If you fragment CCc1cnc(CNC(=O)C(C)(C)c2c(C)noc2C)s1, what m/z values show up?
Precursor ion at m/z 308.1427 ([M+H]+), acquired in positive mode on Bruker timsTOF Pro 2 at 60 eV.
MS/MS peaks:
Short [≤ 5 %]: [66.0346 / 77.0393 / 79.0550 / 94.0657 / 95.0731]
Medium [5–30 %]: [80.0503 / 81.0579 / 99.0268 / 126.0378 / 138.0925]
Tall [> 30 %]: [96.0816]
Collision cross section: 175.1
